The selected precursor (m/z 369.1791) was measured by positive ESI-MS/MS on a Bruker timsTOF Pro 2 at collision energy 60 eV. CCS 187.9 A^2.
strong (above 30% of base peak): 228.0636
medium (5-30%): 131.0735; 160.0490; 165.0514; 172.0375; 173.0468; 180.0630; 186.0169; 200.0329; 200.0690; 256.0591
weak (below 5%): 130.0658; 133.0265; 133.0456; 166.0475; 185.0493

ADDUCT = [M+H]+
FORMULA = C19H23F3N2O2
SMILES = C1CCC(C)CN(C(=O)c2cc(N3CCCC3=O)cc(C(F)(F)F)c2)C1
